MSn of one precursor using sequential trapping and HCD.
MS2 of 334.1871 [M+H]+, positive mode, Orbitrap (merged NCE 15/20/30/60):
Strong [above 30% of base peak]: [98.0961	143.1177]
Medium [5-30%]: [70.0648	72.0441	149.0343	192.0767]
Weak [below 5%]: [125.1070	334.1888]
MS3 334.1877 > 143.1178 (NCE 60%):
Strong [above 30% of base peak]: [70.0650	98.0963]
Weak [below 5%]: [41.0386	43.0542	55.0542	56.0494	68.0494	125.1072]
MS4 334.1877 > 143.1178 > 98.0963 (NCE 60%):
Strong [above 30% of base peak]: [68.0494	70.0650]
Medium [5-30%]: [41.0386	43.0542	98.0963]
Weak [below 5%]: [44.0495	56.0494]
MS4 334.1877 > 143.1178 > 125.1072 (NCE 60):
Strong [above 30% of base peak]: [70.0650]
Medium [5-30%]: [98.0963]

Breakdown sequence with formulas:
C16H24N5O3+ -(C9H9N3O2)-> C7H15N2O+ -(CH3NO)-> C6H12N+
C16H24N5O3+ -(C9H9N3O2)-> C7H15N2O+ -(H2O)-> C7H13N2+
Q: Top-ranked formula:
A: C16H23N5O3
Q: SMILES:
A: N(C(=O)NC1CCCN(CC)C1=O)c1ccc(C(=O)N(C)C)cn1
